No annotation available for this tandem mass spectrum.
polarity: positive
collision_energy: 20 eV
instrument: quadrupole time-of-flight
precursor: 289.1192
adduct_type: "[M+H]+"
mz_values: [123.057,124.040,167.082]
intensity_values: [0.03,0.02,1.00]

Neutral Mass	288.1110
Precursor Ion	C15H17N2O4+
Fragments	167.082 C8H11N2O2+
Formula	C15H16N2O4
Rdbe	9
Groups	amide, phenol, benzene ring
Name	4-(2-ethyl-1,3-oxazole-4-carbonyl)-2,3,4,5-tetrahydro-1,4-benzoxazepin-8-ol
Smiles	CCc1nc(C(=O)N2CCOc3cc(O)ccc3C2)co1
